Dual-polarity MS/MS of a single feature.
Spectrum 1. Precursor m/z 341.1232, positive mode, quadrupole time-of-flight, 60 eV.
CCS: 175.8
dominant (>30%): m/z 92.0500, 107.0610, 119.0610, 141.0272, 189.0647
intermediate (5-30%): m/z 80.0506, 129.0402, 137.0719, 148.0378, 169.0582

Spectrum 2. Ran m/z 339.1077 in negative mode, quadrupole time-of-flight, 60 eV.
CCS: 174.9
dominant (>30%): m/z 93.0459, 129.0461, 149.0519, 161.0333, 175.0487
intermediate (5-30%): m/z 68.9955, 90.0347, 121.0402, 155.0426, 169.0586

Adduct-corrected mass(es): 340.1159 from 341.1232 as [M+H]+; 340.1150 from 339.1077 as [M-H]-.
Q: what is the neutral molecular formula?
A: C15H15F3N4O2
Q: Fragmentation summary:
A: from the [M-H]- precursor, 175.0487 C7H6F3N2-; 161.0333 C6H4F3N2-; 149.0519 C8H6FN2-; 129.0461 C8H5N2-; 93.0459 C5H5N2-
Q: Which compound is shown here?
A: N-[4-(hydroxymethyl)pyridin-3-yl]-2-[3-(trifluoromethyl)-1H,4H,5H,6H-cyclopenta[c]pyrazol-1-yl]acetamide
Q: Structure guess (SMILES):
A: c1nccc(CO)c1NC(=O)Cn1nc(C(F)(F)F)c2c1CCC2
